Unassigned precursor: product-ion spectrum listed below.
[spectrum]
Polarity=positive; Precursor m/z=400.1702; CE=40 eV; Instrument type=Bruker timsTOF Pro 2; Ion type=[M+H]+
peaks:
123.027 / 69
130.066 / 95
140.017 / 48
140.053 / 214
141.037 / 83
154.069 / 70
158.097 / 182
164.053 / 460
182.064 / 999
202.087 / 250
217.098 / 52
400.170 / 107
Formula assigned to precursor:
C21H26N3O3S+
Identify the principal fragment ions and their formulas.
202.087 C12H12NO2+; 182.064 C9H12NOS+; 164.053 C9H10NS+; 158.097 C11H12N+; 140.053 C7H10NS+
Write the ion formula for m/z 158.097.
C11H12N+
What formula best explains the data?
C21H25N3O3S
Identify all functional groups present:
amide; carbamate; benzene ring; thiazole
What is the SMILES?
Cc1nc(CC(C)C)c(C(=O)N2CCc3c(cccc3N3CCOC3=O)C2)s1
